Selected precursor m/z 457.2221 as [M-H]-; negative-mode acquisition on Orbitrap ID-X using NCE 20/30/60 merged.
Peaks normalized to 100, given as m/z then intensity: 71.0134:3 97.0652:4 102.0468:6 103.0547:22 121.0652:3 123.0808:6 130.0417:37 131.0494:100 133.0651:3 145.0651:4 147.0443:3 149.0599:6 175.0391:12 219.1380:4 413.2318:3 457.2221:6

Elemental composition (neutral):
C26H34O7
What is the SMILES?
COC1C(OC(=O)C=CC=CC=CC=CC(=O)O)CCC2(CO2)C1C1(C)OC1CC=C(C)C
Identified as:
fumagillin
